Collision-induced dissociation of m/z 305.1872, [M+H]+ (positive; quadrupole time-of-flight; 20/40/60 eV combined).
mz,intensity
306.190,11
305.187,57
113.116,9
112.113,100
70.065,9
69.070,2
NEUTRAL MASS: 304.1787
PRECURSOR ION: C17H25N2O3+
FRAGMENTS: 112.113 C7H14N+, 70.065 C4H8N+
FORMULA: C17H24N2O3
RDBE: 7
GROUPS: amide; tertiary amine; benzene ring; piperidine
SMILES: CC1CCN(CC(=O)Nc2ccc3c(c2)OCCCO3)CC1
